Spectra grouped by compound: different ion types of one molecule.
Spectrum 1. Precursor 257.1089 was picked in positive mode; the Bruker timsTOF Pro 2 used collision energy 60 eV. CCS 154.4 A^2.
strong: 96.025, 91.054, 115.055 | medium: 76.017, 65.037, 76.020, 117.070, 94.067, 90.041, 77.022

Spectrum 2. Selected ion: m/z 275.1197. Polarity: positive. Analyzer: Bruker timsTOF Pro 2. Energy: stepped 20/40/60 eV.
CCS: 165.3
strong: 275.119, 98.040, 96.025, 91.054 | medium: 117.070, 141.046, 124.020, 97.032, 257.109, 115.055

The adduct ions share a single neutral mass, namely 274.1122 from 257.1089 as [M+H-H2O]+; 274.1124 from 275.1197 as [M+H]+.
Give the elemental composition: C15H15FN2O2. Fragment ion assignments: from the [M+H-H2O]+ precursor, 117.070 C9H9+, 115.055 C9H7+, 96.025 C5H3FN+, 91.054 C7H7+, 76.017 C5H2N+. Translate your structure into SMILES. O=C(NC(CO)Cc1ccccc1)c1cncc(F)c1. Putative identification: 5-fluoro-N-(1-hydroxy-3-phenylpropan-2-yl)pyridine-3-carboxamide.
